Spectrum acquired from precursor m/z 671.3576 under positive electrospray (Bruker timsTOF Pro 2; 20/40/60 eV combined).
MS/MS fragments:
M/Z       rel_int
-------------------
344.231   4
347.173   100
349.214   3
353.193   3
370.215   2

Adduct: [2M+Na]+
Neutral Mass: 324.1838
Formula: C20H24N2O2
Fragments: 347.173 C20H24N2NaO2+
